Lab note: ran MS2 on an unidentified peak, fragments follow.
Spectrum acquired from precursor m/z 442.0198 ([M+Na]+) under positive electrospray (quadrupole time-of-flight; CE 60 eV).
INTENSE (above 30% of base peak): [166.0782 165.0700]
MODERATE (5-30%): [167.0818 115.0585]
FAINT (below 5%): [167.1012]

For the [M+Na]+ case the neutral comes to 442.0198 - 22.9892 = 419.0306 Da.
Allowing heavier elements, C18H18BrN3O2S fits at +0.6 ppm (RDBE 11).
Subformula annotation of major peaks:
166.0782 C13H10+, loss of C5H8BrN3NaO2S
165.0700 C13H9+, loss of C5H9BrN3NaO2S
Proposed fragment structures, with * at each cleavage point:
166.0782 *c1ccccc1C(*)c1ccccc1
165.0700 *c1ccccc1C(*)c1ccccc1
The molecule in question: N-[(2-bromophenyl)(phenyl)methyl]-N,1-dimethyl-1H-pyrazole-3-sulfonamide (C18H18BrN3O2S), SMILES CN(C(c1ccccc1)c1ccccc1Br)S(=O)(=O)c1ccn(C)n1.
